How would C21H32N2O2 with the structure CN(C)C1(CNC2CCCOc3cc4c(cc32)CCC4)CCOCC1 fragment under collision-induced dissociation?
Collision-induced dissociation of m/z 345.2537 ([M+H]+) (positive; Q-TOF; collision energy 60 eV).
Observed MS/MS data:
(91.0544 19) <C7H7+>; (117.0702 19) <C9H9+>; (129.0702 9) <C10H9+>; (131.0860 100) <C10H11+>; (141.0703 10) <C11H9+>; (145.0652 12) <C10H9O+>; (147.0809 15) <C10H11O+>; (158.0733 8) <C11H10O+>; (159.0812 45) <C11H11O+>; (159.1177 14) <C12H15+>; (172.0890 12) <C12H12O+>; (187.1125 31) <C13H15O+>
CCS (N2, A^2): 183.7
